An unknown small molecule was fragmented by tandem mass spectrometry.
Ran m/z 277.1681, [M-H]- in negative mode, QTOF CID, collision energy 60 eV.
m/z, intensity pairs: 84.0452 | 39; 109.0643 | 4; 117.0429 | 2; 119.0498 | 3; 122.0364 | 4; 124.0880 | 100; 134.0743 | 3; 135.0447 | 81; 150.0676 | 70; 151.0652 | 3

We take [M-H]-, so the intact neutral weighs 277.1681 + 1.0073 = 278.1754 Da.
formula_candidates=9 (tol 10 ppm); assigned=C14H22N4O2; error=+4.0 ppm; rdbe=6
Subformula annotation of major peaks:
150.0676 C7H8N3O-, loss of C7H13NO
135.0447 C8H7O2-, loss of C6H14N4
134.0743 C7H8N3-, loss of C7H13NO2
124.0880 C6H10N3-, loss of C8H11NO2
122.0364 C5H4N3O-, loss of C9H17NO
109.0643 C7H9O-, loss of C7H12N4O
84.0452 C4H6NO-, loss of C10H15N3O
Proposed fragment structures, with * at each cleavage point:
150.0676 *C(=O)Nc1n[nH]c(CC)c1C
124.0880 *Nc1n[nH]c(CC)c1C
122.0364 *C(=O)Nc1n[nH]c(*)c1C
84.0452 *N1CCCC1=O
Formula C14H22N4O2 - structure CCc1[nH]nc(NC(=O)C(CC)N2CCCC2=O)c1C.
